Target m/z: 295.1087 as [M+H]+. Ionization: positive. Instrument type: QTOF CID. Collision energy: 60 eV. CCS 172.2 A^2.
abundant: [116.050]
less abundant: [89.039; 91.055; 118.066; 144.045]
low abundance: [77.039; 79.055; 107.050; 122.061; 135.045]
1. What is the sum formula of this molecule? C17H14N2O3
2. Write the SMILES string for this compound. C(=O)(Nc1cc(C(=O)O)ccc1C)c1ccc2cc[nH]c2c1
